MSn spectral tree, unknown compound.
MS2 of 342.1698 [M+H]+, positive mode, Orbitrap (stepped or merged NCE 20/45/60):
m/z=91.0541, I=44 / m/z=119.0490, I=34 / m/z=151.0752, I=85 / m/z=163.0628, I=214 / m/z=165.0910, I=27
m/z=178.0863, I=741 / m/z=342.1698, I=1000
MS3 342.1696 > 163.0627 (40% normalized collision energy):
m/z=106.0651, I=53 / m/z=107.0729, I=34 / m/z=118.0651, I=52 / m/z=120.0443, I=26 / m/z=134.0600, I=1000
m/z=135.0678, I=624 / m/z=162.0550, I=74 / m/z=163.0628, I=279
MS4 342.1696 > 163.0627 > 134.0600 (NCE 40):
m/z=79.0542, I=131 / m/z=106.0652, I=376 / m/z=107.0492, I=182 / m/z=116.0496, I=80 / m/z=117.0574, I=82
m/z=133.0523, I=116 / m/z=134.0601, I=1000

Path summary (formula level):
C20H24NO4+ -(C11H15O2)-> C9H9NO2+ -(CHO)-> C8H8NO+
1. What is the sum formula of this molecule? C20H23NO4
2. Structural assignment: COc1cc2c(cc1O)CCN1Cc3c(ccc(OC)c3OC)CC21
3. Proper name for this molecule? (+)-Corypalmine
